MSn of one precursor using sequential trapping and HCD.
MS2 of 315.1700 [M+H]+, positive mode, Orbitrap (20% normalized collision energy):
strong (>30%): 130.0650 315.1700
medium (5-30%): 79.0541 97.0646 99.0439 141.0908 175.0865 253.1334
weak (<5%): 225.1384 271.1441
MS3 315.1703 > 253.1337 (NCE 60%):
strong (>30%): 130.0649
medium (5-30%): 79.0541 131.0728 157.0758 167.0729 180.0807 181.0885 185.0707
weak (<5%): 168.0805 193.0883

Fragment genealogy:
C18H23N2O3+ -(C2H6O2)-> C16H17N2O+
1. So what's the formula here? C18H22N2O3
2. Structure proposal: O=C(Cn1ccc2ccccc21)NC1CCC2OCCOC2C1
